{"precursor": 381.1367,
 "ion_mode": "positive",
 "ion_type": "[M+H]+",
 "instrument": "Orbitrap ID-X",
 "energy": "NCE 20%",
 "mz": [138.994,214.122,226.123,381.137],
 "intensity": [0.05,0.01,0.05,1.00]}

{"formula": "C22H21ClN2O2", "smiles": "O=C(c1ccc(Cl)cc1)N1CCC(=Cc2ccc(C3=NCCO3)cc2)CC1"}
